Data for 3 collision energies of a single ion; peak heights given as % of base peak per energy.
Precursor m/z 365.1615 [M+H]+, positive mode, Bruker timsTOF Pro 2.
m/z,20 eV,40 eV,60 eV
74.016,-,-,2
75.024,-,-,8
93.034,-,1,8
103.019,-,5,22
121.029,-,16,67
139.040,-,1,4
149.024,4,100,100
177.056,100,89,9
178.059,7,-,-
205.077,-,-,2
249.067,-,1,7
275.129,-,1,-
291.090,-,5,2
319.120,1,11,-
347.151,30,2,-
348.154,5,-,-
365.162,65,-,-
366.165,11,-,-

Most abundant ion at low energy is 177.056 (C10H9O3+); at high energy it is 149.024 (C8H5O3+).
FORMULA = C20H20N4O3
SMILES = c1cc(C(=O)Nc2ccccc2-c2nc(CC)n[nH]2)ccc1C(=O)OCC
